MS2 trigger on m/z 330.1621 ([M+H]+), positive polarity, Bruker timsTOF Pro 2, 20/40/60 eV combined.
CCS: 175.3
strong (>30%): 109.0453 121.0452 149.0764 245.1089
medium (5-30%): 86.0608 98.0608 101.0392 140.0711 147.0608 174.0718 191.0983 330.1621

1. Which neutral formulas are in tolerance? C18H20FN3O2 (+2.6 ppm), C10H25ClFN7S (-5.0 ppm), C11H17F2N9O (+7.3 ppm); 42 CHNOPSFCl formulas within 10 ppm
2. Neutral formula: C18H20FN3O2
3. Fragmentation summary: 245.1089 C14H14FN2O+; 149.0764 C10H10F+; 121.0452 C8H6F+; 109.0453 C7H6F+; 86.0608 C4H8NO+
4. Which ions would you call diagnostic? 109.0453 = fluorobenzyl
5. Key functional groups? lactam, benzene ring, aryl fluoride
6. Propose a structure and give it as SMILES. O=C1CCCN1CCc1nc(C2(c3ccc(F)cc3)CCC2)no1
